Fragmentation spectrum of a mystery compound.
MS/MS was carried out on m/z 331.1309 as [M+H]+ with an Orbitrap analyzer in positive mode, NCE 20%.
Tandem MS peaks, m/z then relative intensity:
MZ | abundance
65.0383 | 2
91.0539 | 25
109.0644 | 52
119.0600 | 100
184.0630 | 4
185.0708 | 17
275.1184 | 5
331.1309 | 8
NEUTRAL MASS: 330.1229
PRECURSOR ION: C18H15N6O+
FRAGMENTS: 91.0539 C7H7+
FORMULA: C18H14N6O
RDBE: 15
GROUPS: amide; benzene ring; pyridine
SMILES: Cc1ccc(-n2nnc(C(=O)Nc3cccc4ncccc34)n2)cc1
